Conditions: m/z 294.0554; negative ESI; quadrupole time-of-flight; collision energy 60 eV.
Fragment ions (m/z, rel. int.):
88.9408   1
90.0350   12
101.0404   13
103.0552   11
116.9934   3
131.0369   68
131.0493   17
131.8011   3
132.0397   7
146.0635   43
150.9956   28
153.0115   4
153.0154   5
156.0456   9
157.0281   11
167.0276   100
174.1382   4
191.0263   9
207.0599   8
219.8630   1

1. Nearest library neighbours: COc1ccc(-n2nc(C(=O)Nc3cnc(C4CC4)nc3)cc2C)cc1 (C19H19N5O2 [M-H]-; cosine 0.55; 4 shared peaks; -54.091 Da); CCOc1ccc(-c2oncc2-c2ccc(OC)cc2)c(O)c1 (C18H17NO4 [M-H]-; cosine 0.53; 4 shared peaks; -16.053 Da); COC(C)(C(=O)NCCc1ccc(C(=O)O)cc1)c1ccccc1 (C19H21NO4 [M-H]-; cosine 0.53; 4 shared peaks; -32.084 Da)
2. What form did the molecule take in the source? [M-H]-
3. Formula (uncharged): C14H14ClNO4
4. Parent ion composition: C14H13ClNO4-
5. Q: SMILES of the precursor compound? Cc1c(C(=O)NC(C)(C)C(=O)O)oc2c(Cl)cccc12
